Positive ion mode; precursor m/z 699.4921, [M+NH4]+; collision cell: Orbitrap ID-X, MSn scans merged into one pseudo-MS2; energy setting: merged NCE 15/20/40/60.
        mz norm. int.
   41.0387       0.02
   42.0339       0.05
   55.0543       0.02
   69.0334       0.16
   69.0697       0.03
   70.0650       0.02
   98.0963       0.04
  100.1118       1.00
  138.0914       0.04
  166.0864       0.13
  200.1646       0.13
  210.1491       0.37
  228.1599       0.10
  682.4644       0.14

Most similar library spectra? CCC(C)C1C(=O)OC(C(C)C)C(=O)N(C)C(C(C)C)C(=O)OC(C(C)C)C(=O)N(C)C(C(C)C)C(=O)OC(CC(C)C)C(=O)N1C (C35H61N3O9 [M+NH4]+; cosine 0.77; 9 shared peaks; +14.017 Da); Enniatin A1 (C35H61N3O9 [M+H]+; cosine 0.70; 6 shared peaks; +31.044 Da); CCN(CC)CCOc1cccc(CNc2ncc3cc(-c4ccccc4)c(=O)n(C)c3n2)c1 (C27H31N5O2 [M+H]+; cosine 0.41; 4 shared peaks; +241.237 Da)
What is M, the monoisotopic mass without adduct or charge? 681.4564
Suggest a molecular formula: C36H63N3O9
So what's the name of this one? Enniatin A
Resolved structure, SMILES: CCC(C)C1C(=O)OC(C(C)C)C(=O)N(C)C(C(C)CC)C(=O)OC(C(C)C)C(=O)N(C)C(C(C)CC)C(=O)OC(C(C)C)C(=O)N1C
Most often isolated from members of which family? Nectriaceae
